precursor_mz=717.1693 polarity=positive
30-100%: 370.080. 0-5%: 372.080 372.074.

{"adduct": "[2M+Na]+", "formula": "C17H15F2N3OS", "instrument": "Bruker timsTOF Pro 2", "collision_energy": "60 eV", "ccs": "252.9"}
